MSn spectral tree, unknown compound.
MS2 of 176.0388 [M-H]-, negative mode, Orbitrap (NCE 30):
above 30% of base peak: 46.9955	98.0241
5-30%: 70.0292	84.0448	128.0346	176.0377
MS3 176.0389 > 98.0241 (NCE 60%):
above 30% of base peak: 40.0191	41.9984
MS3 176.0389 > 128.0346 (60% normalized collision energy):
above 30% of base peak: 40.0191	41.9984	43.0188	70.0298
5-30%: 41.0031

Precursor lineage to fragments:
C6H10NO3S- -(C2H6OS)-> C4H4NO2-
C6H10NO3S- -(CH4S)-> C5H6NO3-
Question: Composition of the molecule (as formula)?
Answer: C6H11NO3S
Question: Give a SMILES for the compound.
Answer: CSCCC(NC=O)C(=O)O
Question: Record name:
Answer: N-formyl-L-methionine
Question: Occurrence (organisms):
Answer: Phaseolus vulgaris, Caenorhabditis elegans
